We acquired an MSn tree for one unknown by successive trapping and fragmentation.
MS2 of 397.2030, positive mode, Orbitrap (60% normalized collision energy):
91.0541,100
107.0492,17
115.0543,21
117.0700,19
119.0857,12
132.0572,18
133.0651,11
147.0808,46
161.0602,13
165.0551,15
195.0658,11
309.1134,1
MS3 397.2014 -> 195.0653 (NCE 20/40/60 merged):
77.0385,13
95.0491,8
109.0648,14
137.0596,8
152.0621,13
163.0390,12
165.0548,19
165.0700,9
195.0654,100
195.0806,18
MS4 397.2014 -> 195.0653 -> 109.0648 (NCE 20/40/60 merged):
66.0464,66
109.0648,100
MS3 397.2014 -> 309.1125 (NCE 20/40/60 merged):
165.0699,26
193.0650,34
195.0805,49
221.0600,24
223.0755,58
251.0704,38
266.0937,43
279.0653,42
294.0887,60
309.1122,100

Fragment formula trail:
C24H29O5+ -(C14H18O)-> C10H11O4+ -(C3H2O3)-> C7H9O+
C24H29O5+ -(C5H12O)-> C19H17O4+
{"adduct": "[M+H]+", "formula": "C24H28O5", "class": "Linear 1,3-diarylpropanoids / Chalcones and dihydrochalcones", "smiles": "CC(C)=CCc1c(OC)cc(OC)c(C(=O)C=Cc2ccc(OC)cc2)c1OC"}
